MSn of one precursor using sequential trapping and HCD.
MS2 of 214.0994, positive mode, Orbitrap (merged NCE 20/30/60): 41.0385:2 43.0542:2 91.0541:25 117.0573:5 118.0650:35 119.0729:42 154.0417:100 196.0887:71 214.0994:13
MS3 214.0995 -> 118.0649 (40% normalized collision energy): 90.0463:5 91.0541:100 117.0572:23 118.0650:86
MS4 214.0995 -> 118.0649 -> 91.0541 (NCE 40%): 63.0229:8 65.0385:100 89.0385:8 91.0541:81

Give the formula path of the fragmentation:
C11H17ClNO+ -(C3H9ClO)-> C8H8N+ -(CHN)-> C7H7+
adduct: [M+H]+
formula: C11H16ClNO
smiles: CC(C)NCC(O)c1ccccc1Cl
name: Clorprenaline
